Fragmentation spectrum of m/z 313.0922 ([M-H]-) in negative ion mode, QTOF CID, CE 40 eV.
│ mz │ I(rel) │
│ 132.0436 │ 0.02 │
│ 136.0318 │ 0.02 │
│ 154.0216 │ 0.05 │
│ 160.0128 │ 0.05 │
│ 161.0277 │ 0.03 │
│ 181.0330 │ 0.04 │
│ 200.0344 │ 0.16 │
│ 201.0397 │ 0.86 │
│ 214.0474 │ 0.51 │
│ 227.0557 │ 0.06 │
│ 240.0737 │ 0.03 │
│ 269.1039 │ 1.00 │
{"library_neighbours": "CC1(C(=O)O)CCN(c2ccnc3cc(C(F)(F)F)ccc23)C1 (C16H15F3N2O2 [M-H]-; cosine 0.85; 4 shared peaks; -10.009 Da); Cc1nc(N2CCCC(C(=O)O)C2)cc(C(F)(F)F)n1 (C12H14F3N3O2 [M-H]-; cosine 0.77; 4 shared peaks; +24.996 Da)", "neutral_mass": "314.0991", "formula": "C13H13F3N4O2", "precursor_ion": "C13H12F3N4O2-", "neutral_losses": "CO2 (carbon dioxide) to 269.1039", "smiles": "O=C(O)C1CCCN(c2nccn3nc(C(F)(F)F)cc23)C1"}
